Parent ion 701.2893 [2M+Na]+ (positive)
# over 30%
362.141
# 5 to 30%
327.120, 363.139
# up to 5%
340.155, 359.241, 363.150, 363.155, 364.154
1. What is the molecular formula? C18H18FN5O
2. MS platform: Bruker timsTOF Pro 2
3. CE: 20 eV
4. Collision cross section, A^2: 257.8
